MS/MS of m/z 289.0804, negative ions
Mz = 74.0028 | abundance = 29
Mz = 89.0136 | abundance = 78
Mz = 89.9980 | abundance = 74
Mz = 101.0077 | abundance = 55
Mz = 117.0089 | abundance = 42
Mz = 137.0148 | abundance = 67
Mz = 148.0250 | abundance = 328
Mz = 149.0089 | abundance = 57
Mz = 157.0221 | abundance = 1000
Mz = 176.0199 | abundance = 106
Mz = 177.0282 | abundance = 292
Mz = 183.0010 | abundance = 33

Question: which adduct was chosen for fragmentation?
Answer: [M-H]-
Question: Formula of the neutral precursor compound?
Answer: C12H13F3N2O3
Question: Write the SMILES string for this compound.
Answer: FC(F)(F)c1c[nH]c(=O)c(NC(=O)C(C)OCC=C)c1
Question: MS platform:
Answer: Bruker timsTOF Pro 2
Question: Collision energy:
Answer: 60 eV
Question: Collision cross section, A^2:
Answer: 171.7
